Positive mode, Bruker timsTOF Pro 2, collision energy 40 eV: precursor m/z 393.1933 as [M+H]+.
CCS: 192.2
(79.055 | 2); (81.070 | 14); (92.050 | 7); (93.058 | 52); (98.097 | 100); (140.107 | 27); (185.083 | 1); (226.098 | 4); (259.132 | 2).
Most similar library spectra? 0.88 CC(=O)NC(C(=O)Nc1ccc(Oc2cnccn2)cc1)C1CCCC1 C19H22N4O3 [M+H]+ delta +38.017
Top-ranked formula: C22H24N4O3
Annotate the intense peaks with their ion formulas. 226.098 C13H12N3O+, 140.107 C8H14NO+, 98.097 C6H12N+, 93.058 C6H7N+, 92.050 C6H6N+, 81.070 C6H9+
Output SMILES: CC(=O)NC(c1nc(-c2ccc(OCc3cccnc3)cc2)no1)C1CCCC1
